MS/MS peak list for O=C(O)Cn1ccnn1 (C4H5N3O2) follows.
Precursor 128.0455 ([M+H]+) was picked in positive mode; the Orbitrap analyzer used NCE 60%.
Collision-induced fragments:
strong (>30%): 70.040 [C2H4N3+]
medium (5-30%): 42.034 54.034
weak (<5%): 43.029 83.047 [C3H5N3+]
